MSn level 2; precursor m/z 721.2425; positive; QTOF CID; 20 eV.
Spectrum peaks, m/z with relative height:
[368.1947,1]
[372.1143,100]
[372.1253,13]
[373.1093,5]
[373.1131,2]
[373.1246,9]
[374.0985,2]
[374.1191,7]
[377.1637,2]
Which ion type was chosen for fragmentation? [2M+Na]+
Mass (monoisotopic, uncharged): 349.1260
Give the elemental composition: C17H20FN3O2S
